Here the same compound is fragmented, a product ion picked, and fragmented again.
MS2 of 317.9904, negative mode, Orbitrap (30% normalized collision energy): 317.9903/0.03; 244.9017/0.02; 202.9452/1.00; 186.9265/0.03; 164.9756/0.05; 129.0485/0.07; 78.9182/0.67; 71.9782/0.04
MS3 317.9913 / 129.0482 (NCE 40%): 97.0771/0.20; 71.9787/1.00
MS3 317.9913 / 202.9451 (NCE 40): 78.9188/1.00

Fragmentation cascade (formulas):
C10H13BrN3O2S-, minus C5H4BrNO2 gives C5H9N2S-
C10H13BrN3O2S-, minus C5H9NS gives C5H4BrN2O2-
1. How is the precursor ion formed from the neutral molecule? [M-H]-
2. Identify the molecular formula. C10H14BrN3O2S
3. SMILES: CC(C)CNC(=S)NNC(=O)c1ccc(Br)o1
